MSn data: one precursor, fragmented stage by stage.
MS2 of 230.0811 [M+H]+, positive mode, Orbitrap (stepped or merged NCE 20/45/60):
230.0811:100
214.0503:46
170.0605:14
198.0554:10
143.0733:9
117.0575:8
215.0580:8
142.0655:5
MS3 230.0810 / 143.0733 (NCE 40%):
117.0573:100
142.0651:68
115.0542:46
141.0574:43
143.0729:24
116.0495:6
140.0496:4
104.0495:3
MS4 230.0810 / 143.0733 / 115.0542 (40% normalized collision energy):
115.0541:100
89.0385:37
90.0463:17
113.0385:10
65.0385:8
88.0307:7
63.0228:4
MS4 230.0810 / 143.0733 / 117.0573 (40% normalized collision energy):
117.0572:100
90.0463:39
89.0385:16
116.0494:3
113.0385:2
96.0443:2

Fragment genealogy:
C13H12NO3+, minus C3H3O3 gives C10H9N+, minus CH2N gives C9H7+
C13H12NO3+, minus C3H3O3 gives C10H9N+, minus C2H2 gives C8H7N+
1. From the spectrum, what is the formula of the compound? C13H11NO3
2. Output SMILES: COc1ccc(C(=O)O)cc1-c1ccccn1
